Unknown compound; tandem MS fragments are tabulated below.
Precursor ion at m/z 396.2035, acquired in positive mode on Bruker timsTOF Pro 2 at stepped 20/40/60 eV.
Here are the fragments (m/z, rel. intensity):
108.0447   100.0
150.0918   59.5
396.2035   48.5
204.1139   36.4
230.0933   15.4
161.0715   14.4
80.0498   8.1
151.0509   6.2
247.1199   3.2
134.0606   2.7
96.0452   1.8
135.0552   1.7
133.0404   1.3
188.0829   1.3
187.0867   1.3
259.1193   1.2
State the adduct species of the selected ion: [M+H]+
What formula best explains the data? C21H25N5O3
Structure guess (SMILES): CCCOc1ccc(CNC(=O)N2CCN(c3nc4ccccc4o3)CC2)cn1
